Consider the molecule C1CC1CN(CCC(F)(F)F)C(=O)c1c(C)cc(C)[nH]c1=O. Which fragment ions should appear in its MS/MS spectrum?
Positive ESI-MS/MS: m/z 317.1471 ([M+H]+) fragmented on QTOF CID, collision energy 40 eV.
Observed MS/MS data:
Strong (over 30%)	150.056 [C8H8NO2+]
Medium (5 to 30%)	94.066 [C6H8N+], 149.072
